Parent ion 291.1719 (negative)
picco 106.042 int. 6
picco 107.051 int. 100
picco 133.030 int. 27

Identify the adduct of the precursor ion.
[M-H]-
Give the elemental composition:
C16H24N2O3
Identify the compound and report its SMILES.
CC(CNC(=O)Cc1ccccc1O)CN1CCOCC1
MS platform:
Bruker timsTOF Pro 2
CE:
40 eV
Collision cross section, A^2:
169.2
